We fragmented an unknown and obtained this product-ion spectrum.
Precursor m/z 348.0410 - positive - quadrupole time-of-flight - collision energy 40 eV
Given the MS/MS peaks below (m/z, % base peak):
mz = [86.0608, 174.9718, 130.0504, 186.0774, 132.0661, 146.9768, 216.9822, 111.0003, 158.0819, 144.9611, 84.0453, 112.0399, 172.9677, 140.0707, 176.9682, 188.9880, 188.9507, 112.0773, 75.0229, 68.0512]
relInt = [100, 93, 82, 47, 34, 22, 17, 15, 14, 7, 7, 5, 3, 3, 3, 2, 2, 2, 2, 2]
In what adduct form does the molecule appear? [M+H]+
Molecular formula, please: C14H15Cl2NO5
Proposed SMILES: O=C(O)C1CN(C(=O)CCOc2cccc(Cl)c2Cl)CCO1
